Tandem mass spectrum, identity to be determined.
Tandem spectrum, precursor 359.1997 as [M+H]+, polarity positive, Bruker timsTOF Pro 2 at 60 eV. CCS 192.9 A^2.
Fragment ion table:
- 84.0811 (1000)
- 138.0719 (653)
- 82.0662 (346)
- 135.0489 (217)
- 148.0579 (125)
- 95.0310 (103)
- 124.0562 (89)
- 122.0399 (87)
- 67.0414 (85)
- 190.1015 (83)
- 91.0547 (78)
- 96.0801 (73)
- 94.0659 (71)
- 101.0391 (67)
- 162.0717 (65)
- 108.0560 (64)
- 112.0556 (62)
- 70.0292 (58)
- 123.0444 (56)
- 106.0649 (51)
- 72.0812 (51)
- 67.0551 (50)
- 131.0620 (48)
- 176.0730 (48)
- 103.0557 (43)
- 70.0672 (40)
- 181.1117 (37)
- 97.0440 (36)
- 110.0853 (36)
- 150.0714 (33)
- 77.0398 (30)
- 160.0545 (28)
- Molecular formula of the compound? C18H23FN6O
- 2D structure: C1CN(C(=O)c2cn(C3CCNCC3)nn2)CCN1c1ccc(F)cc1
